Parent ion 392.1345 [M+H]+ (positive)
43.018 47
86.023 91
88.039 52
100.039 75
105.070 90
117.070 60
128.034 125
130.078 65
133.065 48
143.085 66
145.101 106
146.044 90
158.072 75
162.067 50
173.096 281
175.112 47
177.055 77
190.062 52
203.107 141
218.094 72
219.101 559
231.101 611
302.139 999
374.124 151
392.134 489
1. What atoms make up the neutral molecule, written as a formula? C19H21NO8
2. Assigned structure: CCCc1cc(=O)oc2c(C)c(OCC(=O)NC(CC(=O)O)C(=O)O)ccc12
3. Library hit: EiM07-16913
4. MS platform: Orbitrap ID-X
5. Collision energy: stepped or merged NCE 20/30/60
